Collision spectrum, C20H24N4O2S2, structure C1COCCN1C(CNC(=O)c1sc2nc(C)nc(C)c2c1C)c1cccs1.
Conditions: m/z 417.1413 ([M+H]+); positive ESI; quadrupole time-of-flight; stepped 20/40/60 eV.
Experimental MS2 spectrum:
     Ion m/z    rel. int.   assignment
     205.044          100   C10H9N2OS+
     330.074           45 C16H16N3OS2+
     136.022            6      C7H6NS+
     417.143            5 C20H25N4O2S2+
     177.049            4     C9H9N2S+
     110.990            3
